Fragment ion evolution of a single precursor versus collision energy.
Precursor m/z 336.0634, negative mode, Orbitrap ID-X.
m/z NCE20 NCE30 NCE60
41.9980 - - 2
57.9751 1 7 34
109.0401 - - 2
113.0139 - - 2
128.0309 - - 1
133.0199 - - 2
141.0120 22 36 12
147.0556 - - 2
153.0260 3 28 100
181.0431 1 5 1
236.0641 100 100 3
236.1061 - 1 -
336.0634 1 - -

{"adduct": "[M-H]-", "formula": "C15H13F2N3O2S", "smiles": "Cc1cc(=O)n2c(n1)SCC2CC(=O)Nc1ccc(F)c(F)c1"}
